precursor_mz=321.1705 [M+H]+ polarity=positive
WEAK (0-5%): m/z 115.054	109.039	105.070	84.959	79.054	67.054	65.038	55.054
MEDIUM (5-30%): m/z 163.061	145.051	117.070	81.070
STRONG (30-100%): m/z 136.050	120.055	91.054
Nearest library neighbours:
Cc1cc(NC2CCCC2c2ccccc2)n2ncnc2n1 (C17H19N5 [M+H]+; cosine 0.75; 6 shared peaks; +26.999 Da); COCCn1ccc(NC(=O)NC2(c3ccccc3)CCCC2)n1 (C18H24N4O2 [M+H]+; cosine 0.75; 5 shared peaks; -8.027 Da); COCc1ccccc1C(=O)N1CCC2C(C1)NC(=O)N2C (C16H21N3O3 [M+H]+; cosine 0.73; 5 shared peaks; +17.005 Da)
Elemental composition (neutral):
C19H20N4O
Annotated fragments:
163.061 C7H7N4O+, 120.055 C6H6N3+, 91.054 C7H7+
Elucidated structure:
c1cnc2c(C(=O)NCC3(Cc4ccccc4)CCC3)nccn12
MS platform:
Orbitrap ID-X
Which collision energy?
60% (normalized)
